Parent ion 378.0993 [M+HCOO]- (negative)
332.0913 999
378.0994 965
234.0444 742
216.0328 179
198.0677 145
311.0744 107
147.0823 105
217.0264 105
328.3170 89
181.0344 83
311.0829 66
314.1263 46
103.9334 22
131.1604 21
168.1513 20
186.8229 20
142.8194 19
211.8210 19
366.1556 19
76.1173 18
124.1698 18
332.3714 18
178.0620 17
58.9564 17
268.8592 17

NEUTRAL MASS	333.0993
CANDIDATE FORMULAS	C12H19F4NO3S (-3.2 ppm), C15H16ClN5O2 (+5.5 ppm), C10H19N7O2S2 (-9.2 ppm); 72 CHNOPSFCl formulas within 10 ppm
FORMULA	C15H16ClN5O2
FRAGMENTS	332.0913 C15H15ClN5O2-; 234.0444 C11H9ClN3O-; 216.0328 C11H7ClN3-
GROUPS	alcohol, nitrile, pyridine, pyrrolidine, pyrazole, aryl chloride
SMILES	Cc1nc(N2CC(O)C(Oc3cnn(C)c3)C2)c(Cl)cc1C#N
INSTRUMENT	Bruker timsTOF Pro 2
COLLISION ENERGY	stepped 20/40/60 eV
CCS	191.9
